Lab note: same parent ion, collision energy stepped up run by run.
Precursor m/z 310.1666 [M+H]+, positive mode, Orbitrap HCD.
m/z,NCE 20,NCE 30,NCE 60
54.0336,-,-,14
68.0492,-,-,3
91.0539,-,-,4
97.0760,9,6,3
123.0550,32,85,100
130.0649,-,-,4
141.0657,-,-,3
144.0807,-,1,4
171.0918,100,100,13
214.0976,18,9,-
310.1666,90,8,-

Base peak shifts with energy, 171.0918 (C11H11N2+) first, then 123.0550 (C6H7N2O+) at the top of the ramp.
Question: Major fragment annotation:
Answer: 214.0976 C12H12N3O+, 171.0918 C11H11N2+, 123.0550 C6H7N2O+, 54.0336 C3H4N+
Question: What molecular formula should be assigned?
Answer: C17H19N5O
Question: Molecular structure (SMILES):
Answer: Cc1cc(C(=O)NCCc2ccn(-c3ccccc3)n2)n(C)n1
